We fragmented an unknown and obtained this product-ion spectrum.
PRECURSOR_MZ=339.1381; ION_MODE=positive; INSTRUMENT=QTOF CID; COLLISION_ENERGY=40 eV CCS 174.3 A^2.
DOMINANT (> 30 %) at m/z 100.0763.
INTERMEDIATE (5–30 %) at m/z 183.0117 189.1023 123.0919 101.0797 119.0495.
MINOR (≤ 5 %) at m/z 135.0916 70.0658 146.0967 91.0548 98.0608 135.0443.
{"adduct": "[M+H]+", "diagnostic_ions": "100.0763 = methylene-morpholinium, 91.0548 = benzyl/tropylium", "formula": "C16H22N2O4S", "groups": "tertiary amine; sulfonamide; benzene ring; morpholine", "smiles": "c1ccc2c(c1S(=O)(=O)N1CC(CN3CCOCC3)C1)OCC2"}
